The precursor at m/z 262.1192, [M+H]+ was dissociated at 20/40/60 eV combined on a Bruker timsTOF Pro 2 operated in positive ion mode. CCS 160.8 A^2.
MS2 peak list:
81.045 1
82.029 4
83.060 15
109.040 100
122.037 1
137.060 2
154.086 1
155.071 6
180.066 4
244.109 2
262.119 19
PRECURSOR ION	C13H16N3O3+
FRAGMENTS	180.066 C9H10NO3+, 109.040 C5H5N2O+, 83.060 C4H7N2+
FORMULA	C13H15N3O3
NAME	N-(3,5-dimethoxyphenyl)-1-methyl-1H-pyrazole-4-carboxamide
SMILES	COc1cc(NC(=O)c2cnn(C)c2)cc(OC)c1
